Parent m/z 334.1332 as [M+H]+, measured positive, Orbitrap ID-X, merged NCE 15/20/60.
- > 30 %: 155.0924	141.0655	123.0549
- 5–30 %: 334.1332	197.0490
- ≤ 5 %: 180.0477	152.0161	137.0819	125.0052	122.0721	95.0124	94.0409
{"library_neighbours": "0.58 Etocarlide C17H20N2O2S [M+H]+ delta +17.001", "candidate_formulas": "C15H19N5O2S (-0.1 ppm), C13H13F2N9 (-0.8 ppm), C12H23ClF3N3S (+1.8 ppm), C10H19F4N5OS (+3.8 ppm); 29 CHNOPSFCl formulas within 5 ppm", "formula": "C15H19N5O2S"}
